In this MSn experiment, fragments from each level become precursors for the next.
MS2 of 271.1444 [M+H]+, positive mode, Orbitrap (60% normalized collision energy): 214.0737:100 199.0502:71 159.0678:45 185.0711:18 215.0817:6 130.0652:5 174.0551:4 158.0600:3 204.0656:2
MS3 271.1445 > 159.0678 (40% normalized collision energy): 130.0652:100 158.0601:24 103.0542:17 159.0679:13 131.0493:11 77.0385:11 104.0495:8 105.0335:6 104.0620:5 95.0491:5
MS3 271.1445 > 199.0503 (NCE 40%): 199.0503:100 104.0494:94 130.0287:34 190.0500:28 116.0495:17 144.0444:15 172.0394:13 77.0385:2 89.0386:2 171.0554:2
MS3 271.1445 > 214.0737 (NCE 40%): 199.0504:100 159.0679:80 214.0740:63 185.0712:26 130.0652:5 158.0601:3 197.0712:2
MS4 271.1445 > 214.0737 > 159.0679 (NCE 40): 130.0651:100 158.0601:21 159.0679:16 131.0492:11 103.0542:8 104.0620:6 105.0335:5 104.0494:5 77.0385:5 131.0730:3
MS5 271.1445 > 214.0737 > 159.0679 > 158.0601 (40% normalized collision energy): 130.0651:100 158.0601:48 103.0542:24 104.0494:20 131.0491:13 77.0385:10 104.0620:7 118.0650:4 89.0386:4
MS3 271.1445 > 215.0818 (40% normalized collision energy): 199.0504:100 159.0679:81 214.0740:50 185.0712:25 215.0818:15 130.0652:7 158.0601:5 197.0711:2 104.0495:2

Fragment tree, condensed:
C16H19N2O2+ -(C6H10NO)-> C10H9NO+
C16H19N2O2+ -(C5H12)-> C11H7N2O2+
C16H19N2O2+ -(C4H9)-> C12H10N2O2+ -(C2HNO)-> C10H9NO+ -(H)-> C10H8NO+
C16H19N2O2+ -(C4H8)-> C12H11N2O2+
Elemental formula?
C16H18N2O2
Which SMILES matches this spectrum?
CCC(C)C1NC(=O)c2c1n(C)c1ccccc1c2=O
Compound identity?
Quinolactacin A
